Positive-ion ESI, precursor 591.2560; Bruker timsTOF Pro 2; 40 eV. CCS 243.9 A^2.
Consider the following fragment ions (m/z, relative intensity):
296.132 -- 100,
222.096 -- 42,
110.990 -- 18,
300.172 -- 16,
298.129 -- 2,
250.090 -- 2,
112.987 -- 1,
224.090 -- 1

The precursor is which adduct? [2M+H]+. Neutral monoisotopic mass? 295.1242. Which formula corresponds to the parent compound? C15H21NO3S. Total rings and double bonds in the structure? 6. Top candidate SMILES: CCOC(=O)C1(C(C)C)CCN(C(=O)c2ccsc2)C1.
